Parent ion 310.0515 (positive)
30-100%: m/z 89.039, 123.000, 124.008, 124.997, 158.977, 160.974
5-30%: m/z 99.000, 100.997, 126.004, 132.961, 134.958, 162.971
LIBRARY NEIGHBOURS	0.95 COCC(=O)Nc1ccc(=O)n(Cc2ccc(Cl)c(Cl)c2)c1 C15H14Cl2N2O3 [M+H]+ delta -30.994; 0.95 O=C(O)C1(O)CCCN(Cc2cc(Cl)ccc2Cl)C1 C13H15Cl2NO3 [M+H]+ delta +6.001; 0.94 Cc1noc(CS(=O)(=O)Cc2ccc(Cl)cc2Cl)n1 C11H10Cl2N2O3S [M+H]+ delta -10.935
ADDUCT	[M+H]+
CANDIDATE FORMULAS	C8H10F2N5O4P (+1.2 ppm), C14H13Cl2N3O (+2.1 ppm), C10H13FNO7P (+9.2 ppm), C8H15F3NO4PS (+9.9 ppm); 71 CHNOPSFCl formulas within 10 ppm
FORMULA	C14H13Cl2N3O
GROUPS	amide, benzene ring, aryl chloride
SMILES	Cc1cnc(C(=O)N(C)Cc2cccc(Cl)c2Cl)cn1
INSTRUMENT	Bruker timsTOF Pro 2
COLLISION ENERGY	60 eV
CCS	164.3
